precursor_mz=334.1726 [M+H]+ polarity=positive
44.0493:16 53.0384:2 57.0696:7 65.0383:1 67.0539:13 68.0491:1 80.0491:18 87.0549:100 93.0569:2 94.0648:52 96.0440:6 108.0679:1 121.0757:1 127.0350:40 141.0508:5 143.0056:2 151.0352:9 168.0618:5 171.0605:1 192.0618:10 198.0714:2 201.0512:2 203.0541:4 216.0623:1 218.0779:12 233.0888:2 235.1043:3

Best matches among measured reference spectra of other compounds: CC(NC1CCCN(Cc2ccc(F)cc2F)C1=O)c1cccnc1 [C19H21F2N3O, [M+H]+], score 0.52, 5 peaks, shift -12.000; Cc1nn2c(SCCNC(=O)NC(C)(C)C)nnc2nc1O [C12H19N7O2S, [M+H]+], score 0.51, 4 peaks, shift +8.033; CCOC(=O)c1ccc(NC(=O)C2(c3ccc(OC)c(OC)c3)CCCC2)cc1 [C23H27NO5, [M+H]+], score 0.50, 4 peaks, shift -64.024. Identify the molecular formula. C18H21F2N3O. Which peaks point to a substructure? 57.0696 = butyl cation. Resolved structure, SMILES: CC(C)(C)NC(=O)N1CCn2cccc2C1c1ccc(F)c(F)c1. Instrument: Orbitrap ID-X. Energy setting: NCE 60.
